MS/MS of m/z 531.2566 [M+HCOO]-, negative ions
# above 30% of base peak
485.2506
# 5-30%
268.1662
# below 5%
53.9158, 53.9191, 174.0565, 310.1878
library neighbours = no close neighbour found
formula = C24H34N6O5
fragments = 485.2506 C24H33N6O5-; 268.1662 C13H22N3O3-
name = Ac-Leu-Arg-AMC
smiles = c1cc2c(C)cc(=O)oc2cc1NC(=O)C(CCCN=C(N)N)NC(=O)C(CC(C)C)NC(C)=O
instrument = Orbitrap ID-X
collision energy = 20% (normalized)
